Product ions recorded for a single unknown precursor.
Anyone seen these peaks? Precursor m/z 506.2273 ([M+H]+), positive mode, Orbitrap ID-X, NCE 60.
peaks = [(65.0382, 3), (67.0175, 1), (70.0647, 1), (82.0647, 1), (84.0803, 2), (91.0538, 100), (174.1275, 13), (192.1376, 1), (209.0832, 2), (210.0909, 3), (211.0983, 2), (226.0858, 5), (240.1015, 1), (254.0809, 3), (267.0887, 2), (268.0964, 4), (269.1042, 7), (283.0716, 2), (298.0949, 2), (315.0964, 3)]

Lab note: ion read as [M+H]+, so M = 506.2273 - 1.0073 = 505.2200 Da.
For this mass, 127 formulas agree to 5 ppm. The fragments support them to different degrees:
C22H32N7O5P -0.5 ppm, 99%
C21H28FN9O5 +0.6 ppm, 100%
C23H32ClN7O4 -0.8 ppm, 99%
C28H31N3O6 -2.5 ppm, 100%
Fragment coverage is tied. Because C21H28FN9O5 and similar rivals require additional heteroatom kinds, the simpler C28H31N3O6 is chosen (-2.5 ppm; RDBE 15).
With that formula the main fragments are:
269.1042 C16H15NO3+, loss of C12H17N2O3
268.0964 C16H14NO3+, loss of C12H18N2O3
254.0809 C15H12NO3+, loss of C13H20N2O3
226.0858 C14H12NO2+, loss of C14H20N2O4
174.1275 C12H16N+, loss of C16H16N2O6
91.0538 C7H7+, loss of C21H25N3O6; benzyl/tropylium
Record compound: Benidipine [C28H31N3O6] COC(=O)C1=C(C)NC(C)=C(C(=O)OC2CCCN(Cc3ccccc3)C2)C1c1cccc([N+](=O)[O-])c1
